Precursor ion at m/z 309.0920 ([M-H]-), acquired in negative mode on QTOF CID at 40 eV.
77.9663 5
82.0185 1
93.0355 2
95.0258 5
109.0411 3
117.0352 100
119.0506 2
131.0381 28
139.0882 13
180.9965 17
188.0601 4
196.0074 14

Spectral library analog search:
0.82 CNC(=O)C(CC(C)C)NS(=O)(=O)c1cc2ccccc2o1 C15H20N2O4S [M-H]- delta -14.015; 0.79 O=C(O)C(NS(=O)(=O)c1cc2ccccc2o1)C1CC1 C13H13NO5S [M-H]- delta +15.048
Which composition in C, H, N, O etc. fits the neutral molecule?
C14H18N2O4S
Main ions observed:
196.0074 C8H6NO3S-; 180.9965 C8H5O3S-; 117.0352 C8H5O-; 77.9663 NO2S-
Functional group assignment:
amide, sulfonamide, benzene ring, furan
Resolved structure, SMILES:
CCC(C)C(NS(=O)(=O)c1cc2ccccc2o1)C(N)=O
Known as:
2-(1-benzofuran-2-sulfonamido)-3-methylpentanamide
